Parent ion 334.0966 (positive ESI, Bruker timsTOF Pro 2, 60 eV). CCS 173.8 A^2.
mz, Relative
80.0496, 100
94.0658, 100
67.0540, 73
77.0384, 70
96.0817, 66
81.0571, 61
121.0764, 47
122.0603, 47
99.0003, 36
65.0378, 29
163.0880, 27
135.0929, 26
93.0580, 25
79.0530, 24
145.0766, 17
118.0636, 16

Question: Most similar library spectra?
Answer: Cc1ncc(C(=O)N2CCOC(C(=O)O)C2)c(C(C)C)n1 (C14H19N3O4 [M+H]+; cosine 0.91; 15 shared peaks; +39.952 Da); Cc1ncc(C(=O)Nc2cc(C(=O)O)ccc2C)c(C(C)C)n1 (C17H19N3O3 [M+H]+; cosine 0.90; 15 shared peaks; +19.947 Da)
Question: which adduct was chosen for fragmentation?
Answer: [M+H]+
Question: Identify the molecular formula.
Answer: C16H16ClN3O3
Question: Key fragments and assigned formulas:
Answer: 145.0766 C9H9N2+; 122.0603 C7H8NO+; 121.0764 C7H9N2+; 118.0636 C8H8N+; 94.0658 C6H8N+; 93.0580 C6H7N+; 79.0530 C6H7+; 77.0384 C6H5+
Question: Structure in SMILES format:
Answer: Cc1ncc(C(=O)Nc2ccc(Cl)c(C(=O)O)c2)c(C(C)C)n1
Question: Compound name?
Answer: 2-chloro-5-[2-methyl-4-(propan-2-yl)pyrimidine-5-amido]benzoic acid
